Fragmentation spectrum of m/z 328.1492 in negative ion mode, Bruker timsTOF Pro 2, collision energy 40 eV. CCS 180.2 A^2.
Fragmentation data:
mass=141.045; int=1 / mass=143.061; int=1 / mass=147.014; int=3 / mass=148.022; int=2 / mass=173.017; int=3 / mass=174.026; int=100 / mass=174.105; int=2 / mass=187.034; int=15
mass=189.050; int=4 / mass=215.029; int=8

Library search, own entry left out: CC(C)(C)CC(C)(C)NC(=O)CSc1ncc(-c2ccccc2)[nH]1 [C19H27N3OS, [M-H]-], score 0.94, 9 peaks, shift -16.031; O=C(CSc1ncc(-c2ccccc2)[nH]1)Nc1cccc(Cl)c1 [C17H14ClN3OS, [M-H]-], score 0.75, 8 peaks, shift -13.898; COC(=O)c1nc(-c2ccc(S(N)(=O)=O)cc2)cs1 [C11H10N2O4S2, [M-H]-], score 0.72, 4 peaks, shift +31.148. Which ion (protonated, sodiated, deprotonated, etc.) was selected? [M-H]-. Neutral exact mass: 329.1562. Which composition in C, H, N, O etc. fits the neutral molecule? C18H23N3OS. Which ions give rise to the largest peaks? 215.029 C11H7N2OS-; 189.050 C10H9N2S-; 187.034 C10H7N2S-; 174.026 C9H6N2S-; 173.017 C9H5N2S-. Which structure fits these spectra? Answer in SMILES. CC1CCCCC1NC(=O)CSc1nc(-c2ccccc2)c[nH]1.
